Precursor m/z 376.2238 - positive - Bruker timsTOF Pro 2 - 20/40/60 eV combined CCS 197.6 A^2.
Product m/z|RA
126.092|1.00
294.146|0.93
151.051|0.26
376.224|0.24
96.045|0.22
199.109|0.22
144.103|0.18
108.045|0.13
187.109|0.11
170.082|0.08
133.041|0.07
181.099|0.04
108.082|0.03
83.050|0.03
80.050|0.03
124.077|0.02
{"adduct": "[M+H]+", "candidate_formulas": "C20H35ClFNS (+0.7 ppm), C20H29N3O4 (+1.9 ppm), C21H30FN3S (+5.5 ppm), C25H29NO2 (-8.8 ppm); 40 CHNOPSFCl formulas within 10 ppm", "formula": "C20H29N3O4", "fragments": "294.146 C14H20N3O4+; 199.109 C9H15N2O3+; 187.109 C8H15N2O3+; 151.051 C7H7N2O2+; 144.103 C7H14NO2+; 126.092 C7H12NO+; 108.045 C6H6NO+; 96.045 C5H6NO+", "groups": "carboxylic acid; urea; pyridine; piperidine", "smiles": "O=C(O)CC1CCCN(C(=O)NCc2ccc(OC3CCCCC3)nc2)C1", "name": "2-[1-({[6-(cyclohexyloxy)pyridin-3-yl]methyl}carbamoyl)piperidin-3-yl]acetic acid"}
